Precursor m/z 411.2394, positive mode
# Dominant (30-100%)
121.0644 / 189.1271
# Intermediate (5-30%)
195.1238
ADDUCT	[M+H]+
NEUTRAL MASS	410.2318
CANDIDATE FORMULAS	C23H30N4O3 (+0.8 ppm), C13H28F2N10O3 (+1.8 ppm), C23H38O2S2 (+2.0 ppm), C14H35N8O2PS (-4.9 ppm); 35 CHNOPSFCl formulas within 5 ppm
FORMULA	C23H30N4O3
FRAGMENTS	195.1238 C9H15N4O+; 189.1271 C13H17O+; 121.0644 C8H9O+
GROUPS	amide; lactam; methoxy; benzene ring; pyrazole
SMILES	c1cccc(OC)c1C1(C(=O)NC2CCCN(c3ccn(C)n3)C2=O)CCCCC1
INSTRUMENT	Orbitrap ID-X
COLLISION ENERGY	30% (normalized)
